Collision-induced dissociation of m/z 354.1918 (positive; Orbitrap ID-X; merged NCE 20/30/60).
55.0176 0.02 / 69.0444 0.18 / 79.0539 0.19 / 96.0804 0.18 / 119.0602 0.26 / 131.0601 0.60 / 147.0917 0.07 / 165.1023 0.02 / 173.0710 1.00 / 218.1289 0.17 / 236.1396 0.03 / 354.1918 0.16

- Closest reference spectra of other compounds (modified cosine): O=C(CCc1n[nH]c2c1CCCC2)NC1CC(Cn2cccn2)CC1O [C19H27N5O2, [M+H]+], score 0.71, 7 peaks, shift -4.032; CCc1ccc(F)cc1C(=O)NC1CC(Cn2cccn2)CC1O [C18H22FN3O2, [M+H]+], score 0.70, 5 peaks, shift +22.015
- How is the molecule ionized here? [M+H]+
- Neutral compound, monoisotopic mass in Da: 353.1852
- Formulas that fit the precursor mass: C19H23N5O2 (-1.8 ppm), C14H26F3N5S (-4.5 ppm), C13H29Cl2N7 (-4.6 ppm); 18 CHNOPSFCl formulas within 5 ppm
- What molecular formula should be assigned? C19H23N5O2
- Exercise: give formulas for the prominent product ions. 173.0710 C10H9N2O+; 131.0601 C8H7N2+; 119.0602 C7H7N2+; 96.0804 C6H10N+; 79.0539 C6H7+
- 2D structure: O=C(CCn1ccc2cccnc21)NC1CC(Cn2cccn2)CC1O
